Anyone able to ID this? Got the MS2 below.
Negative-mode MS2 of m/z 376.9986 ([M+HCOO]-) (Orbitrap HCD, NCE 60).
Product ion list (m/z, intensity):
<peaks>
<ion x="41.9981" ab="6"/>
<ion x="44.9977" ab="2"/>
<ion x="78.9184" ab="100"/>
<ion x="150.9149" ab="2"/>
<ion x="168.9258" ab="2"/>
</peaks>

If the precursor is [M+HCOO]-, then M = 376.9986 - 44.9982 = 332.0004 Da.
Elemental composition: C11H13BrN2O5, -1.2 ppm, RDBE 6.
Main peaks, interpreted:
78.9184 Br-, loss of C12H14N2O7; bromide
41.9981 CNO-, loss of C11H14BrNO6; cyanate
The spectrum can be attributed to Brivudine, C11H13BrN2O5, O=c1[nH]c(=O)n(C2CC(O)C(CO)O2)cc1C=CBr.
